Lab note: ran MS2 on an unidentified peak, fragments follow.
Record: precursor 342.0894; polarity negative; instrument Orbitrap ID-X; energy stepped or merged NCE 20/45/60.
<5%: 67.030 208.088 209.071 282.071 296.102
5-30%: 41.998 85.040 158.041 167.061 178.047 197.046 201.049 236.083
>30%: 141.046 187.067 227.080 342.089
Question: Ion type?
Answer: [M-H]-
Question: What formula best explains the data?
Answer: C15H16F3N3OS
Question: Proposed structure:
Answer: O=C(NCCc1c(C(F)(F)F)[nH]c2ccccc12)C1CSCN1
